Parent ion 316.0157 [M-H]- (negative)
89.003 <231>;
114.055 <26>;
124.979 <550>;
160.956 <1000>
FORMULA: C13H13Cl2NO4
PRECURSOR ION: C13H12Cl2NO4-
FRAGMENTS: 160.956 C6H3Cl2O-; 124.979 C6H2ClO-; 89.003 C6HO-
RDBE: 7
SMILES: O=C(COc1ccc(Cl)cc1Cl)NC(C(=O)O)C1CC1
INSTRUMENT: Bruker timsTOF Pro 2
COLLISION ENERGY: 60 eV
CCS: 241.6
